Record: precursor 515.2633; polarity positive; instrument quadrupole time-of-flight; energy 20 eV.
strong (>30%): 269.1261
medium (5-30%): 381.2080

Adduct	[2M+Na]+
Formula	C14H18N2O2
Fragments	269.1261 C14H18N2NaO2+
